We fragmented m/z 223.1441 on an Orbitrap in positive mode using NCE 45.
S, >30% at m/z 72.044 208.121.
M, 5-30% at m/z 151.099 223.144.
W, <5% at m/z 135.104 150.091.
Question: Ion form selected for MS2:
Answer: [M]+
Question: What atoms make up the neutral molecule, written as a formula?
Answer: C12H19N2O2+
Question: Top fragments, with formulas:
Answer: 208.121 C11H16N2O2+, 151.099 C9H13NO+, 72.044 C3H6NO+
Question: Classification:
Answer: Phenoxy compounds
Question: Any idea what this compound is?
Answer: Neostigmine
Question: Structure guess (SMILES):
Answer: C[N+](C)(C)c1cccc(OC(=O)N(C)C)c1
